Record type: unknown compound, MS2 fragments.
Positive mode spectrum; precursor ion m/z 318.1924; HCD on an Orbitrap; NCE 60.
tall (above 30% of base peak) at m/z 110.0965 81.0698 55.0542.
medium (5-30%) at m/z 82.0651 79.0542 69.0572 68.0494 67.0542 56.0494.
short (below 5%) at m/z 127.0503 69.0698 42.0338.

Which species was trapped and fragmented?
[M+H]+
Based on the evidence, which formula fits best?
C16H23N5O2
Structure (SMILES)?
COc1cnc(OC2CCN(CCn3cc(C)cn3)CC2)nc1
